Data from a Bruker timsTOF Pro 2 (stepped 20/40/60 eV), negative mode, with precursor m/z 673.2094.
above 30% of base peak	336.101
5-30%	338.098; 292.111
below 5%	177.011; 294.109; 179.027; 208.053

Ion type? [2M-H]-. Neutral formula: C17H20ClNO4. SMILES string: O=C(O)CN(C(=O)C1CC1c1cccc(Cl)c1)C1CCOCC1.
